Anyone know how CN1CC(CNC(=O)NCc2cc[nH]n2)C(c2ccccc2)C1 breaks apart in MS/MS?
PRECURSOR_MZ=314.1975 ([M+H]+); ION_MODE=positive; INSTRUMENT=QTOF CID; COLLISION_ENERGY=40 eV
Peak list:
81.045 11
83.073 2
91.055 7
117.070 5
128.063 4
131.086 24
141.070 2
143.086 8
172.112 29
174.128 23
191.154 8
217.134 100
